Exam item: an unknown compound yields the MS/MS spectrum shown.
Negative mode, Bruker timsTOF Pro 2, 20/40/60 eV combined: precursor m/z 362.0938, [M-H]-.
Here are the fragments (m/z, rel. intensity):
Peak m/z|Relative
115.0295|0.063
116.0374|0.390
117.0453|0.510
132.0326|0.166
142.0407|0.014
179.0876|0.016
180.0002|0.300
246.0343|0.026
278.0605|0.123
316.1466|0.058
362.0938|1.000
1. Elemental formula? C15H17N5O4S
2. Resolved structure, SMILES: COC1CC(c2nc(C)no2)N(S(=O)(=O)c2c[nH]c3ncccc23)C1
3. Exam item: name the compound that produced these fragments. 5-[(2R,4S)-4-methoxy-1-{1H-pyrrolo[2,3-b]pyridine-3-sulfonyl}pyrrolidin-2-yl]-3-methyl-1,2,4-oxadiazole
